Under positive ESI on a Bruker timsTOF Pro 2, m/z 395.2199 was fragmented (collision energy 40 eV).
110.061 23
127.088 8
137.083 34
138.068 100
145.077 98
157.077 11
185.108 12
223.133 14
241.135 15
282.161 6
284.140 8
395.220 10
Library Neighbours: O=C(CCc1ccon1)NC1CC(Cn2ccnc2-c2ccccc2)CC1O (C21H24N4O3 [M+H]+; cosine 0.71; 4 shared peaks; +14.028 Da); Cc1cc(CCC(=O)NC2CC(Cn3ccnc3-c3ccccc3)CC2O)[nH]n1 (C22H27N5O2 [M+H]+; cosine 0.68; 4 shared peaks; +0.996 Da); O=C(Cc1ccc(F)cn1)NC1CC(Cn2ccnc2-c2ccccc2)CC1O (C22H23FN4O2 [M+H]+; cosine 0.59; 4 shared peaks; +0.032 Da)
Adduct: [M+H]+
Formula: C21H26N6O2
Precursor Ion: C21H27N6O2+
Fragments: 241.135 C15H17N2O+; 145.077 C9H9N2+; 138.068 C6H8N3O+; 137.083 C6H9N4+; 110.061 C6H8NO+
Smiles: n1ccn(CC2CC(O)C(NC(=O)CCc3cn(C)nn3)C2)c1-c1ccccc1
